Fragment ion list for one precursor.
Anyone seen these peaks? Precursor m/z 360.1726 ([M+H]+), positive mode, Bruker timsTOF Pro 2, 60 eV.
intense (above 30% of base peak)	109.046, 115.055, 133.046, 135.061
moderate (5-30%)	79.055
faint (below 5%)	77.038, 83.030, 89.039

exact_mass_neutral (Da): 359.1645
Precursor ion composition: C19H23FN3O3+
Which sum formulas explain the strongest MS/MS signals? 135.061 C9H8F+, 133.046 C9H6F+, 109.046 C7H6F+, 77.038 C6H5+
The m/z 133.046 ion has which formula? C9H6F+
Lost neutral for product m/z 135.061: C10H15N3O3
Are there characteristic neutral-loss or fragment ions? 109.046 = fluorobenzyl; 77.038 = phenyl
Formula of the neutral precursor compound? C19H22FN3O3
IHD? 10
Identify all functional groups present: amide; alcohol; benzene ring; aryl fluoride
Structure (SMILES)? Cc1noc(C2CC(O)C(CNC(=O)C3(c4ccccc4F)CC3)C2)n1
